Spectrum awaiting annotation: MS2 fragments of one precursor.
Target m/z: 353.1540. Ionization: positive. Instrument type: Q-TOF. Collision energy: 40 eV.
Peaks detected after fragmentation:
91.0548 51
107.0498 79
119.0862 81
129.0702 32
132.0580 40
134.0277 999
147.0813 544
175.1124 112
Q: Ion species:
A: [M+H]+
Q: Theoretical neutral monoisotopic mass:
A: 352.1457
Q: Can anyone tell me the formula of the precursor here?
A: C17H25N2O4S+
Q: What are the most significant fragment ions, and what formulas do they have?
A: 175.1124 C12H15O+; 147.0813 C10H11O+; 134.0277 C4H8NO2S+; 119.0862 C9H11+; 107.0498 C7H7O+
Q: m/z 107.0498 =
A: C7H7O+
Q: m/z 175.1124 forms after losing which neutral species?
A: C5H10N2O3S
Q: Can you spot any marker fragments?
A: 91.0548 = benzyl/tropylium
Q: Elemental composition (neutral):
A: C17H24N2O4S
Q: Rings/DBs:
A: 7
Q: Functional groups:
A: amide; sulfonamide; benzene ring; pyrrolidine
Q: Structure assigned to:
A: 2-{2-[2-(4-ethoxyphenyl)pyrrolidin-1-yl]-2-oxoethyl}-1lambda6,2-thiazolidine-1,1-dione
Q: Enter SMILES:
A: CCOc1ccc(C2CCCN2C(=O)CN2CCCS2(=O)=O)cc1
